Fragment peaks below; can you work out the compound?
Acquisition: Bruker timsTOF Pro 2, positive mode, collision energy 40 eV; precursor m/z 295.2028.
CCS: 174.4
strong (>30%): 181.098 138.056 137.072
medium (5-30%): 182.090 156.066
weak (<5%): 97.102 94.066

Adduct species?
[M+H]+
Elemental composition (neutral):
C16H26N2O3
SMILES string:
CC(C)c1cc(C(=O)N2CCOC(C(C)(C)C)CC2)no1
